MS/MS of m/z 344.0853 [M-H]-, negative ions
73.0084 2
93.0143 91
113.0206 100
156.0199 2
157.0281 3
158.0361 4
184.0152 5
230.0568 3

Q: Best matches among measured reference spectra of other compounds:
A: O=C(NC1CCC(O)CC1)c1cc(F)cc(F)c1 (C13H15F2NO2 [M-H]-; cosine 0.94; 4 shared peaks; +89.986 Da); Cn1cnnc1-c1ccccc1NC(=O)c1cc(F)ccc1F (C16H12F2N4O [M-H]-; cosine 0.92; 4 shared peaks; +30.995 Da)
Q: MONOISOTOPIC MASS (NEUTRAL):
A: 345.0925
Q: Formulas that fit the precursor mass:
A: C17H13F2N3O3 (+0.2 ppm), C11H18ClF6NO2 (-1.3 ppm), C10H13F2N9OS (-1.8 ppm), C10H19ClF2N5O2P (-2.1 ppm), C12H16F5N3OS (-2.5 ppm); 43 CHNOPSFCl formulas within 5 ppm
Q: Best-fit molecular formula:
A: C17H13F2N3O3
Q: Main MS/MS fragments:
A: 230.0568 C11H8N3O3-; 184.0152 C9H2N3O2-; 158.0361 C8H4N3O-; 113.0206 C6H3F2-; 93.0143 C6H2F-
Q: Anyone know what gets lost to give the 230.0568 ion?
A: C6H4F2
Q: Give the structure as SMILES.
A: CCOC(=O)c1cnn2ccc(NC(=O)c3c(F)cccc3F)cc12
Q: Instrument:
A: Orbitrap ID-X
Q: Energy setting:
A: NCE 60%
